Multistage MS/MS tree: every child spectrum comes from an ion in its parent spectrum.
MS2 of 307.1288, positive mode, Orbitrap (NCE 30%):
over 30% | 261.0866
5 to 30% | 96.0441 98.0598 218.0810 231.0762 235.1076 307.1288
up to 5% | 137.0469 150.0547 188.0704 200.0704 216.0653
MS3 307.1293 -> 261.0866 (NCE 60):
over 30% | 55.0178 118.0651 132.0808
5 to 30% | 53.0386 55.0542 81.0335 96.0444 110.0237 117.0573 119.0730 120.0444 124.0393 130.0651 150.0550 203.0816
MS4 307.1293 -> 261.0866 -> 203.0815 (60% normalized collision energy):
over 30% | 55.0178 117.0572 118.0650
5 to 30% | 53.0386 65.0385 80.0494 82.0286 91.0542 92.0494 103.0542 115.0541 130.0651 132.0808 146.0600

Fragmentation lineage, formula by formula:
C15H19N2O5+ -(C2H6O)-> C13H13N2O4+ -(C2H2O2)-> C11H11N2O2+
Adduct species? [M+H]+
MolecularFormula: C15H18N2O5
Structure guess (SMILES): CCOC(=O)NCC1CC(=O)N(c2ccc3c(c2)OCO3)C1
